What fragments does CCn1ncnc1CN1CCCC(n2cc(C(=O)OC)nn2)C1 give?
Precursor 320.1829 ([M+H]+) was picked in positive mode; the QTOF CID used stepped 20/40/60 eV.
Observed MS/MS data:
SHORT (0-5%): 82.041 [C3H4N3+], 165.114 [C8H13N4+], 195.113, 223.120 [C10H15N4O2+] | MEDIUM (5-30%): 110.072 [C5H8N3+], 320.183 [C14H22N7O2+] | TALL (30-100%): 96.081 [C6H10N+], 193.146 [C10H17N4+]
